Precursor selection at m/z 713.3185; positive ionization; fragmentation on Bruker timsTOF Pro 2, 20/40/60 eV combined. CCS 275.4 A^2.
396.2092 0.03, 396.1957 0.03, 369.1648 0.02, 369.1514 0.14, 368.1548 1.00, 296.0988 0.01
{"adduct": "[2M+Na]+", "formula": "C19H21F2N3O"}
